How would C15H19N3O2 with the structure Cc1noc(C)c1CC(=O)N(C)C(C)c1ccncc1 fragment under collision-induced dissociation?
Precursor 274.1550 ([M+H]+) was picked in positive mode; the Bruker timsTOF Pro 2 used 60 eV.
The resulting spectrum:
strong (>30%): 80.0497 106.0656 121.0765
medium (5-30%): 77.0389 78.0338 79.0416 79.0541 93.0575 94.0654
weak (<5%): 68.0498 104.0495 110.0598
